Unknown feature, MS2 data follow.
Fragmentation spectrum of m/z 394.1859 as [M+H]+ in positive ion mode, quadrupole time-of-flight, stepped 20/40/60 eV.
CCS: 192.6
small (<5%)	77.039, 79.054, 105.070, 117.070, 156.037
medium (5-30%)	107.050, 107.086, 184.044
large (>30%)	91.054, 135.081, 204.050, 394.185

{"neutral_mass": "393.1776", "precursor_ion": "C19H23F3N5O+", "fragments": "204.050 C6H5F3N5+, 135.081 C9H11O+, 91.054 C7H7+", "diagnostic_ions": "91.054 = benzyl/tropylium; 77.039 = phenyl", "formula": "C19H22F3N5O", "rdbe": "10", "groups": "aniline nitrogen; benzene ring; trifluoromethyl", "smiles": "c12ccc(NC(CC(C)C)c3ccccc3OCC)nn1c(C(F)(F)F)nn2"}
